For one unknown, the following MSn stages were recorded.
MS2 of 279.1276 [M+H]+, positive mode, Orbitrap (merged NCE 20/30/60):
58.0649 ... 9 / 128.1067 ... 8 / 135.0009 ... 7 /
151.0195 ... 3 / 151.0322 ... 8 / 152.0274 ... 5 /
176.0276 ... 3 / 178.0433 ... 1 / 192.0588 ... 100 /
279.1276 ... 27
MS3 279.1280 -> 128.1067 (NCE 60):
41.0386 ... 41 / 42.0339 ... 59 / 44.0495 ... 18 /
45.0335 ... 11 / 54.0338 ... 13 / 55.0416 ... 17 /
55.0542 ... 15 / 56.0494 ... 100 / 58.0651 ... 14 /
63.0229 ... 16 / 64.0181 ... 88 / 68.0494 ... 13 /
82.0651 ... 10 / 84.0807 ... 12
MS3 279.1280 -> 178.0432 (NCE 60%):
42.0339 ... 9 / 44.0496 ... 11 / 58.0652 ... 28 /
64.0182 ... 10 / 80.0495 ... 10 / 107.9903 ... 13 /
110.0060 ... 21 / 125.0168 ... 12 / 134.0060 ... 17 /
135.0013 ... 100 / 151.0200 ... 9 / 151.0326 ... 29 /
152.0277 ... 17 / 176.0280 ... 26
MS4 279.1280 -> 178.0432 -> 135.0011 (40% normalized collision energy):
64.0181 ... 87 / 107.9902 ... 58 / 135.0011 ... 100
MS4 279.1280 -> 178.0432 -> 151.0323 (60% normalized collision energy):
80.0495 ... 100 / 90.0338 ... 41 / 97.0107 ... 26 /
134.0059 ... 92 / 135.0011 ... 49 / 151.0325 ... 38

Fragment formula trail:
C13H19N4OS+ -(C6H5N3S)-> C7H14NO+
C13H19N4OS+ -(C5H11NO)-> C8H8N3S+ -(C2H5N)-> C6H3N2S+
C13H19N4OS+ -(C5H11NO)-> C8H8N3S+ -(CHN)-> C7H7N2S+
FORMULA: C13H18N4OS
SMILES: CC(CN1CCOCC1)Nc1ncnc2sccc12
